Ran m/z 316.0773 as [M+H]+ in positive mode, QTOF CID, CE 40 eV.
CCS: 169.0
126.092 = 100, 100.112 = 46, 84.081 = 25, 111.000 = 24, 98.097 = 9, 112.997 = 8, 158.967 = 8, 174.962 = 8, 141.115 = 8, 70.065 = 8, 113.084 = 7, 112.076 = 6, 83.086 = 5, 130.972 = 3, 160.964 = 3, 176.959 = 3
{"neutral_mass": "315.0696", "formula": "C14H18ClNO3S", "diagnostic_ions": "84.081 = tetrahydropyridinium (piperidine type)", "groups": "amide; sulfone; benzene ring; piperidine; aryl chloride", "smiles": "CC1CCCN(C(=O)CS(=O)(=O)c2cccc(Cl)c2)C1"}
